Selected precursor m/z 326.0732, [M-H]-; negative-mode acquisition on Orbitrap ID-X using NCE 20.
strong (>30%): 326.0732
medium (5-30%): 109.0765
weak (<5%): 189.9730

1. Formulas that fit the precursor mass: C13H18N3O3PS (-0.5 ppm), C14H18ClN3O2S (-1.1 ppm), C7H17F4N5OS2 (-1.8 ppm), C9H18ClF4N3OS (+2.9 ppm), C15H19ClNO3P (+4.2 ppm); 36 CHNOPSFCl formulas within 5 ppm
2. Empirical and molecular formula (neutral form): C14H18ClN3O2S
3. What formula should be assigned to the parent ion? C14H17ClN3O2S-
4. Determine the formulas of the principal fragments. 109.0765 C6H9N2-
5. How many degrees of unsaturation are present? 7
6. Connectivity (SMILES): Cc1nn(CCNS(=O)(=O)c2ccc(Cl)cc2)c(C)c1C
7. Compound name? [(4-chlorophenyl)sulfonyl][2-(3,4,5-trimethylpyrazolyl)ethyl]amine
